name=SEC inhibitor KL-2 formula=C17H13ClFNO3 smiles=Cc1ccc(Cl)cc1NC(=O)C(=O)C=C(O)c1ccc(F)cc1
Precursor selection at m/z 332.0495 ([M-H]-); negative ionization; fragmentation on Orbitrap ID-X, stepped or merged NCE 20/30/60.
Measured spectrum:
41.003; 81 (C2HO-) | 95.030; 179 (C6H4F-) | 137.040; 999 (C8H6FO-) | 140.027; 174 (C7H7ClN-) | 163.020; 60 (C9H4FO2-) | 262.043; 68 (C17H9ClN-) | 314.037; 37 | 332.048; 396 (C17H12ClFNO3-)
